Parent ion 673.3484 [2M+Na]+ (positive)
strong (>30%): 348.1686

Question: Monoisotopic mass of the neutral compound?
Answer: 325.1790
Question: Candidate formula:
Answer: C19H23N3O2
Question: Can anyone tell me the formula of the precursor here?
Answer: C38H46N6NaO4+
Question: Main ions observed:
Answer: 348.1686 C19H23N3NaO2+
Question: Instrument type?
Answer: Bruker timsTOF Pro 2
Question: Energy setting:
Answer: 20 eV
Question: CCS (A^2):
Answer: 258.6
